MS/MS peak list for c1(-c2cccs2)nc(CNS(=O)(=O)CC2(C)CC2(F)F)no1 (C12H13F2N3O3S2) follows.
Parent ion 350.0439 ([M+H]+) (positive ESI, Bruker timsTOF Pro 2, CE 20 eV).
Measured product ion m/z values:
**Big peaks** 77.0199 [C3H3F2+]; 85.0449 [C5H6F+]; 105.0515 [C5H7F2+]; 110.9905; 182.0390; 246.0701; 350.0454 [C12H14F2N3O3S2+]
**Mid-size peaks** 165.0123 [C7H5N2OS+]
